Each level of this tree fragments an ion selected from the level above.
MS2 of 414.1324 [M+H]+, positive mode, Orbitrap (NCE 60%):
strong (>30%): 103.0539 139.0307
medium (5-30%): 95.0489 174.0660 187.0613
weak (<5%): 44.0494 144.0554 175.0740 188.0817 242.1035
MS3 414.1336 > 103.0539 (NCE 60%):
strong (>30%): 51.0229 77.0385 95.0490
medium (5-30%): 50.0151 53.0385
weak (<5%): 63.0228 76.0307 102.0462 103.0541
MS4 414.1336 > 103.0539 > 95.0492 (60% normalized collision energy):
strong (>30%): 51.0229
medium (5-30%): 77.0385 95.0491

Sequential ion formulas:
C20H21ClN5O3+ -(C12H14ClN5O3)-> C8H7+
Formula	C20H20ClN5O3
Smiles	c1c([N+](=O)[O-])c(N2CCN(C(C)c3ccccc3Cl)CC2)cc2nc[nH]c(=O)c12
